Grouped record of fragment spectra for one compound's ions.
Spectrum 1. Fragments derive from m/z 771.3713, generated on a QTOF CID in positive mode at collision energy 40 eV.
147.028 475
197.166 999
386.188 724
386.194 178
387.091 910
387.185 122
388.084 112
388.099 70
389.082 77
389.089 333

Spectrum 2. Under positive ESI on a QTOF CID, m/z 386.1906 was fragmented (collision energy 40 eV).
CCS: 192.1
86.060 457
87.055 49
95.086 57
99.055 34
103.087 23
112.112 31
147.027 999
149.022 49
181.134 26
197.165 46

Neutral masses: 385.1820 from 771.3713 as [2M+H]+; 385.1833 from 386.1906 as [M+H]+.
{"formula": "C21H27N3O2S", "fragments": "from the [M+H]+ precursor, 197.165 C11H21N2O+, 147.027 C9H7S+, 95.086 C7H11+, 87.055 C3H7N2O+, 86.060 C4H8NO+", "smiles": "CC(=O)N1CCN(C(=O)NCc2csc3ccccc23)CC12CCCCC2"}
